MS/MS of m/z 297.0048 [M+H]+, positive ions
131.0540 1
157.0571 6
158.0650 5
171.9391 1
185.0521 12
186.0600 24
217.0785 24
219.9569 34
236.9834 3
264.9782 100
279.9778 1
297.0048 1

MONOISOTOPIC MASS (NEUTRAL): 295.9972. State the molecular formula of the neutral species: C9H11BrF2N2O2. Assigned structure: COC(=O)c1cc(Br)cn1CC(F)(F)CN. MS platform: Orbitrap ID-X. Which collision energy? NCE 30.
